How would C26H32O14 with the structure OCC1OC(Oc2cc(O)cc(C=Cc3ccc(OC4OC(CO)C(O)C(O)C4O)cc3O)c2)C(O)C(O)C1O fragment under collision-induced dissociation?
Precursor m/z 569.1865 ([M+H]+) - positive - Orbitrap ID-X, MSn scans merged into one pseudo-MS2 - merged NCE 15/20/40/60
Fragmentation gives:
51.023 10 C4H3+
68.997 18 C3HO2+
77.039 12 C6H5+
79.054 11 C6H7+
95.049 15 C6H7O+
107.049 100 C7H7O+
123.044 13 C7H7O2+
128.062 7
135.044 49 C8H7O2+
136.052 16 C8H8O2+
150.046 9
152.062 26
153.070 9
157.065 12
161.060 27 C10H9O2+
181.065 26 C13H9O+
199.075 19 C13H11O2+
227.070 55 C14H11O3+
245.081 94 C14H13O4+
407.134 7 C20H23O9+
